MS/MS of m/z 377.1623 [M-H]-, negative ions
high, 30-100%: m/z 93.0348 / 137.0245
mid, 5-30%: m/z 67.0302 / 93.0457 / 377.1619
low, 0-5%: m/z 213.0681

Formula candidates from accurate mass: C10H27FN6O6S (-0.3 ppm), C21H22N4O3 (+1.0 ppm), C11H23ClF4N8 (+6.7 ppm), C18H26N4O3S (-7.9 ppm); 87 CHNOPSFCl formulas within 10 ppm. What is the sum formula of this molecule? C21H22N4O3. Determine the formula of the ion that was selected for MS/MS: C21H21N4O3-. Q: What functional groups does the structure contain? amide; alcohol; benzene ring; pyridine; pyrazole. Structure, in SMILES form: O=C(NC1CC(Cn2cccn2)CC1O)c1ccccc1Oc1cccnc1. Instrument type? Bruker timsTOF Pro 2. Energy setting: stepped 20/40/60 eV. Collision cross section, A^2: 187.6.
